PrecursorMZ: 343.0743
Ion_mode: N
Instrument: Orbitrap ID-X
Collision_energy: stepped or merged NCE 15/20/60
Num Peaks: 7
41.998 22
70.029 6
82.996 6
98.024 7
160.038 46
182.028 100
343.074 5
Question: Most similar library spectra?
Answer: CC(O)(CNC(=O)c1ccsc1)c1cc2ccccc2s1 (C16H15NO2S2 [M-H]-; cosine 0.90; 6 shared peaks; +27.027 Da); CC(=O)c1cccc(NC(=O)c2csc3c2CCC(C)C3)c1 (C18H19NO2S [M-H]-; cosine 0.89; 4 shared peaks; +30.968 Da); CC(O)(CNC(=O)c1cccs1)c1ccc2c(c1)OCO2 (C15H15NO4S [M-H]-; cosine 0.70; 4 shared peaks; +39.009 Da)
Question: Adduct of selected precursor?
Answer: [M-H]-
Question: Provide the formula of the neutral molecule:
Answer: C15H15F3N2O2S
Question: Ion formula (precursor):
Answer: C15H14F3N2O2S-
Question: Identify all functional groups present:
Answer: alcohol, urea, benzene ring, thiophene, trifluoromethyl
Question: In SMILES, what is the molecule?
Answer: CC(O)(CNC(=O)Nc1cccc(C(F)(F)F)c1)c1cccs1
